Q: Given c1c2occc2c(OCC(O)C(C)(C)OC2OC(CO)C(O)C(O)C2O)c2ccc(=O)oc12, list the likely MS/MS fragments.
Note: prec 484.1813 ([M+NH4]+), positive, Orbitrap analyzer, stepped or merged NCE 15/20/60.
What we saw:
- INTENSE [>30%]: 203.0342,305.1023
- MODERATE [5-30%]: 201.0185,202.0263,287.0918
- FAINT [<5%]: 59.0489,85.0281,147.0440,159.0441
